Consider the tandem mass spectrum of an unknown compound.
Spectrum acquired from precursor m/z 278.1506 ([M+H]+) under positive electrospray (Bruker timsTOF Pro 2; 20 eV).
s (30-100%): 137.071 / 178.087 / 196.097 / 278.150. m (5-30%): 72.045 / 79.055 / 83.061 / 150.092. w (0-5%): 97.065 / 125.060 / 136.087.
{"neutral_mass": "277.1426", "precursor_ion": "C14H20N3O3+", "fragments": "196.097 C10H14NO3+; 178.087 C10H12NO2+; 137.071 C7H9N2O+; 83.061 C4H7N2+; 72.045 C3H6NO+", "formula": "C14H19N3O3", "rdbe": "7", "groups": "carboxylic acid, amide, pyrazole", "smiles": "Cc1cnn(CCC(=O)NC2CC(C(=O)O)C3CC23)c1"}
